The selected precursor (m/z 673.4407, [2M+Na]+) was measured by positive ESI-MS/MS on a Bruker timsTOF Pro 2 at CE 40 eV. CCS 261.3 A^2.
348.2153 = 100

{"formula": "C18H31NO4", "fragments": "348.2153 C18H31NNaO4+"}
